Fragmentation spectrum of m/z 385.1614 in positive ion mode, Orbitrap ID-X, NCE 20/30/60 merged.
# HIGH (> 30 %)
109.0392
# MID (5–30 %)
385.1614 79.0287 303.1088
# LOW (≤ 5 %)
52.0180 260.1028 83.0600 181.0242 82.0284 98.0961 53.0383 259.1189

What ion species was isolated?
[M+H]+
Give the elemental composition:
C18H20N6O4
Which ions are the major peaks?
303.1088 C14H15N4O4+; 109.0392 C5H5N2O+; 79.0287 C4H3N2+
Elucidated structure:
Cn1cc(C(=O)NCC2CCN(C(=O)c3ncoc3-c3ccon3)CC2)cn1
